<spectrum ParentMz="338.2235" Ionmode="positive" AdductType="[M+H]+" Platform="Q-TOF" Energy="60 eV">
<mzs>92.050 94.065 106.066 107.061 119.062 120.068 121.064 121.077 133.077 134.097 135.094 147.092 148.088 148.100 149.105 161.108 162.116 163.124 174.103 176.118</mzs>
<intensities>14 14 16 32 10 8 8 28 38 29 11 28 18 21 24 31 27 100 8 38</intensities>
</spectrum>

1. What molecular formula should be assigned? C21H27N3O
2. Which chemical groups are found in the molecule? secondary amine; benzene ring; pyridine; pyrrolidine
3. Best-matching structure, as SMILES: Cc1cc(C)c2c(c1)C(NCc1ccc(N3CCCC3)nc1)CCO2
